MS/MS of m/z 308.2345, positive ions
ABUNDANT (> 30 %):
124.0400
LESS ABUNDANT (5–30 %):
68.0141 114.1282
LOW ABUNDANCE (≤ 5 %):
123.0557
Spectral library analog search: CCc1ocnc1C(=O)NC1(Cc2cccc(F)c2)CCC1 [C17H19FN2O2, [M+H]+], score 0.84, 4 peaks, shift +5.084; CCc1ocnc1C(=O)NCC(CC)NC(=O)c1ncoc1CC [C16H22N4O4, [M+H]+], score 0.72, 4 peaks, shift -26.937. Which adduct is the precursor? [M+H]+. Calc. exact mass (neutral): 307.2260. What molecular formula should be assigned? C17H29N3O2. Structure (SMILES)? CCc1ocnc1C(=O)NCC(C)(C)N1CCCC(CC)C1. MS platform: Bruker timsTOF Pro 2. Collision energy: 60 eV. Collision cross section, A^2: 174.8.
